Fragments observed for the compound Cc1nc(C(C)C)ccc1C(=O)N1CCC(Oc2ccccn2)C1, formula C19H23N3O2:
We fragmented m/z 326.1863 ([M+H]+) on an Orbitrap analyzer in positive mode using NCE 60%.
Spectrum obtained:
(42.034, 5) <C2H4N+>
(79.054, 10)
(80.049, 3) <C5H6N+>
(91.054, 16)
(92.049, 7) <C6H6N+>
(93.070, 11)
(94.065, 7) <C6H8N+>
(96.044, 26) <C5H6NO+>
(105.070, 9) <C8H9+>
(106.065, 6) <C7H8N+>
(107.085, 80)
(109.065, 4)
(115.054, 8) <C9H7+>
(117.070, 15) <C9H9+>
(118.065, 4) <C8H8N+>
(119.073, 34) <C8H9N+>
(132.081, 4) <C9H10N+>
(134.096, 100) <C9H12N+>
(162.091, 82) <C10H12NO+>
(164.107, 7) <C10H14NO+>
